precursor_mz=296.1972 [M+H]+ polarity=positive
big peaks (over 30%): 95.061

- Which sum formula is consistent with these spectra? C15H25N3O3
- Functional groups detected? amide, piperidine, pyrazole
- Output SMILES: CCOC1(C)CCN(C(=O)COCc2ccnn2C)CC1
- MS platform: Bruker timsTOF Pro 2
- Which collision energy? 40 eV
- CCS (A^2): 177.7
